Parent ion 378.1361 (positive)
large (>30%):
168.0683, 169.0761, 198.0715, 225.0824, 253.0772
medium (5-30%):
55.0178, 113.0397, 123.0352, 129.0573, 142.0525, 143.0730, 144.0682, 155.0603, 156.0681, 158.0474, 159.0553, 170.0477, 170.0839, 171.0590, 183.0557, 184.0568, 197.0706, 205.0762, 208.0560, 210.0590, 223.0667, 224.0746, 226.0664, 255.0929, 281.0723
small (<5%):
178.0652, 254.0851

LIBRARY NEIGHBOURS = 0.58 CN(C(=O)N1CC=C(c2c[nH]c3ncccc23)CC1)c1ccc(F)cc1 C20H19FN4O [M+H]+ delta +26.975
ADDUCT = [M+H]+
CANDIDATE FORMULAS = C20H16FN5O2 (+0.1 ppm), C14H30Cl2NO4P (-0.3 ppm), C15H19F4N5S (-2.4 ppm), C15H19N7O3S (+4.8 ppm); 54 CHNOPSFCl formulas within 5 ppm
FORMULA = C20H16FN5O2
FRAGMENTS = 253.0772 C15H10FN2O+; 225.0824 C14H10FN2+; 205.0762 C14H9N2+; 169.0761 C11H9N2+; 155.0603 C10H7N2+
SMILES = O=C(CCn1ccnn1)Nc1ccc(Oc2ccc(F)cc2)c2ccncc12
INSTRUMENT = Orbitrap ID-X
COLLISION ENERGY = NCE 60
